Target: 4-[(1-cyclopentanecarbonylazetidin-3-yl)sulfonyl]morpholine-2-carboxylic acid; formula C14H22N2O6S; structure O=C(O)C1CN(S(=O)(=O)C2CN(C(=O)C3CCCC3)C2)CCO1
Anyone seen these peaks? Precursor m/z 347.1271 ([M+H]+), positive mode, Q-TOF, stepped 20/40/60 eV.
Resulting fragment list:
strong (>30%): 69.0701 251.0704 347.1278
medium (5-30%): 86.0601 97.0650 116.0710 132.0659 144.0661 158.0816 170.0821 187.1086 253.0680
weak (<5%): 98.0606 112.0756 205.0645 283.1656
